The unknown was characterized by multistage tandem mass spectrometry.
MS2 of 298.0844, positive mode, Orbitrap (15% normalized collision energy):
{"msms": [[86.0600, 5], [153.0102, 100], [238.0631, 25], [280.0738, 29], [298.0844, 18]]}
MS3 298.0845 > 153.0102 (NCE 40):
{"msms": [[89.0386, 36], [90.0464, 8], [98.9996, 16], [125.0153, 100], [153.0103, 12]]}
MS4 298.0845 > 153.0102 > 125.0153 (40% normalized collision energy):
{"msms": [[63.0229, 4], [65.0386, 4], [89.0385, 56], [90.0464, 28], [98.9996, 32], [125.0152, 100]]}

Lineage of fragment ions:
C14H17ClNO4+ -(C6H11NO3)-> C8H6ClO+ -(CO)-> C7H6Cl+
- What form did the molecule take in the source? [M+H]+
- Best-fit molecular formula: C14H16ClNO4
- Propose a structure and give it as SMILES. Cc1cccc(C(=O)N2CCOCC2CC(=O)O)c1Cl
- Proposed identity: 2-[4-(2-chloro-3-methylbenzoyl)morpholin-3-yl]acetic acid
